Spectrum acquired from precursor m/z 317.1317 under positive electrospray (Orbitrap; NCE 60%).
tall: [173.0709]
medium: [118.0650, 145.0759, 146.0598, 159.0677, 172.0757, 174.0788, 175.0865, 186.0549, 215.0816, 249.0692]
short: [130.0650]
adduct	[M+H]+
formula	C17H20N2O2S
smiles	O=C(CSC1CCCC1)NCc1ccnc(-c2ccco2)c1
